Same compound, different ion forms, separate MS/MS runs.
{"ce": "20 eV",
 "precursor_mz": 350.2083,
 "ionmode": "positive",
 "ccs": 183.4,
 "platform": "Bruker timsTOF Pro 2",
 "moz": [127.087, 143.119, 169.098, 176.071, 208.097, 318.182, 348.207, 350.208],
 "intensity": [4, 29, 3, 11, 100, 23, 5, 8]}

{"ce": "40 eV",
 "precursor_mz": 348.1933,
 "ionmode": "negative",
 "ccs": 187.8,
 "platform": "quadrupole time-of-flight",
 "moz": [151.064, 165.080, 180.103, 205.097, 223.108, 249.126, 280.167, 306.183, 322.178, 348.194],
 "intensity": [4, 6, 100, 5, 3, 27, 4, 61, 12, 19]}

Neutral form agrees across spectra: 349.2010 from 350.2083 as [M+H]+; 349.2006 from 348.1933 as [M-H]-.
Molecular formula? C18H27N3O4. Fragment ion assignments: from the [M-H]- precursor, 322.178 C16H24N3O4-, 306.183 C16H24N3O3-, 249.126 C13H17N2O3-, 180.103 C10H14NO2-, 165.080 C9H11NO2-. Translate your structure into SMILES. CCCc1c(C(=O)N2CCCN(C(C)=O)CC2)[nH]c(C)c1C(=O)OC.
